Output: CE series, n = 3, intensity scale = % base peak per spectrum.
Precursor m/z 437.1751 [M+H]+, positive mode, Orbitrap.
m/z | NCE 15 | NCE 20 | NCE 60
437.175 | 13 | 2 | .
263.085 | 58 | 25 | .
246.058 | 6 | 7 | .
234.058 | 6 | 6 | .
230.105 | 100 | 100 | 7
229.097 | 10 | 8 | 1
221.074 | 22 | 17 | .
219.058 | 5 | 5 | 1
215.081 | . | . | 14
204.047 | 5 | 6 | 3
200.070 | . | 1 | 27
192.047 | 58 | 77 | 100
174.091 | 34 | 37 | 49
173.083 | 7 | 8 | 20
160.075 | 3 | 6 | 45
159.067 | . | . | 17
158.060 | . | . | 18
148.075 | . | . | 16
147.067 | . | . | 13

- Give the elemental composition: C22H24N6O2S
- Which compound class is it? Organoheterocyclic compounds > Azoles > Tetrazoles
- Name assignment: 2-[1-(2-ethylphenyl)tetrazol-5-yl]sulfanyl-N-[2-(6-methoxy-1H-indol-3-yl)ethyl]acetamide
- Molecular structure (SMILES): CCc1ccccc1-n1nnnc1SCC(=O)NCCc1c[nH]c2cc(OC)ccc12
